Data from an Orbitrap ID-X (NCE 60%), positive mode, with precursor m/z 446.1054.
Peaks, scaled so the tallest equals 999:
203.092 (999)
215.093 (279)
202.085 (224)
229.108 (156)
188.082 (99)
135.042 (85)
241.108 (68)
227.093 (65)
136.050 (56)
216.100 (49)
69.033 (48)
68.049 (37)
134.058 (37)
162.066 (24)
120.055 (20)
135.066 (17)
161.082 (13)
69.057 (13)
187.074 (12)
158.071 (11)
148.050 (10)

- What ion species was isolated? [M+H]+
- Monoisotopic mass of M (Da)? 445.0975
- Assign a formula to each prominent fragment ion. 241.108 C13H13N4O+, 229.108 C12H13N4O+, 215.093 C11H11N4O+, 203.092 C10H11N4O+, 188.082 C10H10N3O+
- What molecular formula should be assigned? C20H20ClN5O3S
- Identify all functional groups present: aniline nitrogen; sulfonamide; benzene ring; pyridine; piperazine; aryl chloride
- Proposed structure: O=S(=O)(c1cccc(Cl)c1)N1CCN(c2ccc(-c3noc(C4CC4)n3)cn2)CC1
